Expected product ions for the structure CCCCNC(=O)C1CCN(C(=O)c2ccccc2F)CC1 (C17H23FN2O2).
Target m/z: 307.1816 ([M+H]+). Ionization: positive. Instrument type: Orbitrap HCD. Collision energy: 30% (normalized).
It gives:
# dominant (over 30%)
206.0978 [C12H13FNO+] 123.0241 [C7H4FO+]
# intermediate (5 to 30%)
307.1822 [C17H24FN2O2+] 234.0930 [C13H13FNO2+] 124.1121 [C8H14N+] 74.0963 [C4H12N+]
